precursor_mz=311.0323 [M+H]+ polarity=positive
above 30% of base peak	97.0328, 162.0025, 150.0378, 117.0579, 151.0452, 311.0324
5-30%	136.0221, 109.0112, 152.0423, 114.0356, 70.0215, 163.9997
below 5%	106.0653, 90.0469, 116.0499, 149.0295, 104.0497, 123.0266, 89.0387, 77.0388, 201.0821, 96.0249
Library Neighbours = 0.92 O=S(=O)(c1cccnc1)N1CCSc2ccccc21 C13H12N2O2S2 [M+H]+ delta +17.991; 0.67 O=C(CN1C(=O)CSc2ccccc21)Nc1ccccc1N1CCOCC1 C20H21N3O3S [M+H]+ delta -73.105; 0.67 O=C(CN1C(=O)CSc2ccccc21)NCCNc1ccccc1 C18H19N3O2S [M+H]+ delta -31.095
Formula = C13H11FN2O2S2
Name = 4-[(5-fluoropyridin-3-yl)sulfonyl]-3,4-dihydro-2H-1,4-benzothiazine
Smiles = O=S(=O)(c1cncc(F)c1)N1CCSc2ccccc21
Instrument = Bruker timsTOF Pro 2
Collision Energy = stepped 20/40/60 eV
Ccs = 161.5
